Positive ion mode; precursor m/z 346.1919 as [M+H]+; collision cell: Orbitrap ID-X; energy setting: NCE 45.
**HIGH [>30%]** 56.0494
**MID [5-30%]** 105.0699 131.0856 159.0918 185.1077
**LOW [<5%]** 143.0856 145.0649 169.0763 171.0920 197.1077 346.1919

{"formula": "C22H23N3O", "smiles": "Cc1cccc(CC(=O)N2CC(n3c(C4CC4)nc4ccccc43)C2)c1"}
